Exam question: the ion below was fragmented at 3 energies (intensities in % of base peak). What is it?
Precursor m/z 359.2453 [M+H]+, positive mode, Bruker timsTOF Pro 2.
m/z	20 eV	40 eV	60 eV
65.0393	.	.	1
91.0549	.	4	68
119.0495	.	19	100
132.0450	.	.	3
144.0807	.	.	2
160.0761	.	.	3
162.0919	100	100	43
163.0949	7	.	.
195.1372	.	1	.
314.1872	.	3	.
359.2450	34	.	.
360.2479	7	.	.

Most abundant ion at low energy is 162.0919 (C10H12NO+); at high energy it is 119.0495 (C8H7O+).
Formula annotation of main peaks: 162.0919 C10H12NO+, 119.0495 C8H7O+, 91.0549 C7H7+
Which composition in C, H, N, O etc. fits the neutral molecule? C20H30N4O2
Suggested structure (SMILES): CN(C)Cc1ccccc1C(=O)N1CCN(C2CCCCNC2=O)CC1
